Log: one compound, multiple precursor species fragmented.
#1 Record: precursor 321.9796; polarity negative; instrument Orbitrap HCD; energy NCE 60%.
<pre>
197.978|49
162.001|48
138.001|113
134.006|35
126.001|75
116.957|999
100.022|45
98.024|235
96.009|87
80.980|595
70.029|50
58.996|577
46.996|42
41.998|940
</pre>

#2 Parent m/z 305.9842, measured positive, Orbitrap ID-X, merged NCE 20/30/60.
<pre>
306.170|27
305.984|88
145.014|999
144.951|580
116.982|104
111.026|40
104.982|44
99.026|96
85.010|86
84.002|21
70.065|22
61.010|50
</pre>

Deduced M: 322.9869 from 321.9796 as [M-H]-; 322.9875 from 305.9842 as [M+H-H2O]+.
Question: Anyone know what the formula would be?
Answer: C11H14ClNO2S3
Question: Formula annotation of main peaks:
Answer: from the [M-H]- precursor, 116.957 C4H2ClS-, 98.024 C4H4NO2-, 80.980 C4HS-, 58.996 C2H3S-, 41.998 CNO-
Question: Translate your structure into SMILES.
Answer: O=C(NCC1(O)CSCCSC1)c1ccc(Cl)s1
